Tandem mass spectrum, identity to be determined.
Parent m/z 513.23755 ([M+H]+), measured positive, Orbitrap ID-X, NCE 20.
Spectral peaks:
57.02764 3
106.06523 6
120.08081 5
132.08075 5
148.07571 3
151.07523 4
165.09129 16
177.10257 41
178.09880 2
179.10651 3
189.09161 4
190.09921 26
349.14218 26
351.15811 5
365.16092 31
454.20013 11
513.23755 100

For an [M+H]+ ion, the uncharged species has mass 513.23755 - 1.0073 = 512.2303 Da.
Elemental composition C29H31F3N2O3 (+3.1 ppm, RDBE 14), picked from 157 formulas within 5 ppm.
Top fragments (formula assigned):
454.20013 C27H27F3NO2+, loss of C2H5NO
365.16092 C20H22F3NO2+, loss of C9H10NO
351.15811 C20H22F3O2+, loss of C9H10N2O
349.14218 C20H20F3O2+, loss of C9H12N2O
190.09921 C12H14O2+, loss of C17H18F3N2O
177.10257 C10H13N2O+, loss of C19H19F3O2
165.09129 C10H13O2+, loss of C19H19F3N2O
120.08081 C8H10N+, loss of C21H22F3NO3
106.06523 C7H8N+, loss of C22H24F3NO3
Here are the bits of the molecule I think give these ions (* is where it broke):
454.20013 *C(c1ccccc1)N1CCc2cc(OC)c(OC)cc2C1CCc1ccc(C(F)(F)F)cc1
365.16092 *N1CCc2cc(OC)c(OC)cc2C1CCc1ccc(C(F)(F)F)cc1
351.15811 *CCc1cc(OC)c(OC)cc1C(*)CCc1ccc(C(F)(F)F)cc1
349.14218 *CCc1cc(OC)c(OC)cc1C(*)CCc1ccc(C(F)(F)F)cc1
Identity: Almorexant, C29H31F3N2O3, structure CNC(=O)C(c1ccccc1)N1CCc2cc(OC)c(OC)cc2C1CCc1ccc(C(F)(F)F)cc1.
